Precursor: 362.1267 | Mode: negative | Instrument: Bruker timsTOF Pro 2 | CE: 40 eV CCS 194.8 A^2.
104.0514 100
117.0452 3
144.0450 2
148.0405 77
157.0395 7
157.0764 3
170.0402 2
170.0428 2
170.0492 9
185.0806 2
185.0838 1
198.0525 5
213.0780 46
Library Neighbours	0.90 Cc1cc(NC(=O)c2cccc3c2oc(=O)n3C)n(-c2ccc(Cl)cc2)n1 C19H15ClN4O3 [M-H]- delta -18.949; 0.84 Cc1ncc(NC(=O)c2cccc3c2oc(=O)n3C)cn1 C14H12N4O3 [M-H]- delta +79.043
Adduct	[M-H]-
Formula	C19H17N5O3
Smiles	Cc1nnc(-c2cccc(NC(=O)c3cccc4c3oc(=O)n4C)c2)n1C
